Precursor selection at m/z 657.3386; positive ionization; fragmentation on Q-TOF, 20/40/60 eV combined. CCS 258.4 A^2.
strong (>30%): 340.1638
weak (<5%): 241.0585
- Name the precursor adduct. [2M+Na]+
- what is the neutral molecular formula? C17H23N3O3
- Assign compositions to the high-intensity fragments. 340.1638 C17H23N3NaO3+
- Top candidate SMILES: O=C(NCC(=O)N1CCOc2ccccc21)NC1CCCCC1
